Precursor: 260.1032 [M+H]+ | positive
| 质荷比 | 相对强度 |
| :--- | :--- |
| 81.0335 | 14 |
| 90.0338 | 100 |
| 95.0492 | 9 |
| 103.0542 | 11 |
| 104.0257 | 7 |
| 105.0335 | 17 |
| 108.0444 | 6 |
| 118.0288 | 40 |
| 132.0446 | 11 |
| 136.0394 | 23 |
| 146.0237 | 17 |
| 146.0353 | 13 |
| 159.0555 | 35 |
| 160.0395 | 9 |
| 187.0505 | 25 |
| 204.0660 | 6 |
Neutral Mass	259.0957
Candidate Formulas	C13H13N3O3 (+0.9 ppm), C11H15F2N3S (+1.7 ppm), C7H19Cl2N5O (-2.9 ppm), C9H17F3NO2P (+4.0 ppm), C7H14N7O2P (+4.9 ppm); 10 CHNOPSFCl formulas within 5 ppm
Formula	C13H13N3O3
Precursor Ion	C13H14N3O3+
Smiles	Cc1nnc(-c2cccc(C(=O)N3CC(O)C3)c2)o1
Instrument	Orbitrap ID-X
Collision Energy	NCE 60%
